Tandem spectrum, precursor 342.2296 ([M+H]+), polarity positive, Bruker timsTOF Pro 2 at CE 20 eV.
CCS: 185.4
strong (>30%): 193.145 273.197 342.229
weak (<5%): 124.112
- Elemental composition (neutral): C19H27N5O
- Exercise: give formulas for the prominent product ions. 273.197 C17H25N2O+, 193.145 C10H17N4+, 124.112 C8H14N+
- Output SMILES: Cc1cccc(C)c1NC(=O)C(C)N1CCC(Cn2ccnn2)CC1
